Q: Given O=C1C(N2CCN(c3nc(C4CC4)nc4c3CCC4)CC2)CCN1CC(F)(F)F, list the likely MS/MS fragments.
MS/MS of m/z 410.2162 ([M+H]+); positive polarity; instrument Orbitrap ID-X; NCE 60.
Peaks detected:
big peaks (>30%) at m/z 202.1338 [C12H16N3+].
mid-size peaks (5-30%) at m/z 70.0647 [C4H8N+]; 159.0914 [C10H11N2+]; 161.1070 [C10H13N2+]; 188.1181 [C11H14N3+]; 189.1258 [C11H15N3+]; 228.1498 [C14H18N3+]; 410.2173 [C20H27F3N5O+].
small peaks (<5%) at m/z 123.0913 [C7H11N2+]; 135.0914 [C8H11N2+]; 173.0946 [C10H11N3+]; 177.1259 [C10H15N3+].
